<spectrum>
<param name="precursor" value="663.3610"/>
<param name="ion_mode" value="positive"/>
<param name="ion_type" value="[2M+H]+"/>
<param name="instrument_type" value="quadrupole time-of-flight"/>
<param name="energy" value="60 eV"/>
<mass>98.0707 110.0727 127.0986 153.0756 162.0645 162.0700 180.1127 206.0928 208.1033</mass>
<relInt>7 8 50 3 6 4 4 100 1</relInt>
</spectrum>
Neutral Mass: 331.1757
Formula: C15H21N7O2
Fragments: 206.0928 C10H12N3O2+, 127.0986 C5H11N4+, 110.0727 C5H8N3+
Smiles: CCn1cnnc1CNC(=O)Nc1ccc(N2CCOCC2)nc1
